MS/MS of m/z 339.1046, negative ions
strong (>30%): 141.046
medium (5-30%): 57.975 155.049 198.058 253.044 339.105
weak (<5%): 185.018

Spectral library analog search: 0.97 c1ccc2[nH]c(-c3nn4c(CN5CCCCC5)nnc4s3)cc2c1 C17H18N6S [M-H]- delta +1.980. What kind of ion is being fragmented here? [M-H]-. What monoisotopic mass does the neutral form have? 340.1106. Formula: C16H16N6OS. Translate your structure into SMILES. C1COCCN1Cc1nnc2sc(-c3c[nH]c4ccccc34)nn12. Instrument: Orbitrap ID-X. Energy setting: NCE 45.
